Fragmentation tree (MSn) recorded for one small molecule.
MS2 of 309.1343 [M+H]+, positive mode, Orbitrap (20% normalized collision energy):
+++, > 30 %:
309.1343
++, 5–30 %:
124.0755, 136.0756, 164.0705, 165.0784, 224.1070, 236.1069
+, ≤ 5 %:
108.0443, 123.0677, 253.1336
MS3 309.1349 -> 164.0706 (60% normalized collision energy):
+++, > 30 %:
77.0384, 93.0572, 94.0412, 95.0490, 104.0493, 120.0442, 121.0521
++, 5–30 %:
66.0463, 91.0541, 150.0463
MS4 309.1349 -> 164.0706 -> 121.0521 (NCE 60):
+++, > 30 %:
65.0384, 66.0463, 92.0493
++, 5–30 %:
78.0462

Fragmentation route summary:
C17H17N4O2+ -(C8H7N3)-> C9H10NO2+ -(C2H3O)-> C7H7NO+
Question: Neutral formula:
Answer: C17H16N4O2
Question: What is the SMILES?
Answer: COc1ccccc1NC(=O)Cn1cc(-c2ccccc2)nn1
